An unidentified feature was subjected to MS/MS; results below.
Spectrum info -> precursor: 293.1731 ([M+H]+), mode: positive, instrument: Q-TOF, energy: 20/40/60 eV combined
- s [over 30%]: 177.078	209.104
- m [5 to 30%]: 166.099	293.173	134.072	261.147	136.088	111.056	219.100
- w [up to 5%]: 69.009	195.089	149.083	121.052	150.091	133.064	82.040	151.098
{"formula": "C13H20N6O2", "smiles": "COCc1nc2n(n1)CCCC2Nc1nc(C(C)C)no1", "name": "N-[2-(methoxymethyl)-5H,6H,7H,8H-[1,2,4]triazolo[1,5-a]pyridin-8-yl]-3-(propan-2-yl)-1,2,4-oxadiazol-5-amine"}
